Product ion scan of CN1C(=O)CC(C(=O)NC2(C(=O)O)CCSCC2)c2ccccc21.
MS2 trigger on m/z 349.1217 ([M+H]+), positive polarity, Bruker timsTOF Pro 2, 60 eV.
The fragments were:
30-100%	117.0581 [C8H7N+] 132.0816 [C9H10N+] 160.0766 [C10H10NO+]
5-30%	82.0656 [C5H8N+] 91.0547 [C7H7+] 115.0548 [C9H7+] 116.0536 [C5H10NS+] 128.0502 [C9H6N+] 130.0656 [C9H8N+] 142.0660 [C10H8N+] 145.0530 [C9H7NO+]
0-5%	99.0270 [C5H7S+] 105.0704 [C8H9+] 131.0731 [C9H9N+] 132.0454 [C8H6NO+]
CCS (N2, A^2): 176.4
